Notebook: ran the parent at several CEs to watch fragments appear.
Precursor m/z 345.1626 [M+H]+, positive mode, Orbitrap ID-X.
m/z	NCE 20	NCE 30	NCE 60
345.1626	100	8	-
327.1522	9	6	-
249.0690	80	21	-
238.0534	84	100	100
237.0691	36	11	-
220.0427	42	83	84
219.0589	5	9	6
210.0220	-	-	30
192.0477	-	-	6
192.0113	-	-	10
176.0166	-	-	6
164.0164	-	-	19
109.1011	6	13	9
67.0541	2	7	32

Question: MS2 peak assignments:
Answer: 249.0690 C12H13N2O2S+, 237.0691 C11H13N2O2S+, 220.0427 C11H10NO2S+, 164.0164 C8H6NOS+, 109.1011 C8H13+, 67.0541 C5H7+
Question: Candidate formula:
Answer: C19H24N2O2S
Question: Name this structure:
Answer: N-[2-(CYCLOHEX-1-EN-1-YL)ETHYL]-5-ETHYL-2-METHYL-4-OXO-4H,5H-THIENO[3,2-C]PYRIDINE-3-CARBOXAMIDE
Question: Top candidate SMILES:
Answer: CCn1ccc2sc(C)c(C(=O)NCCC3=CCCCC3)c2c1=O
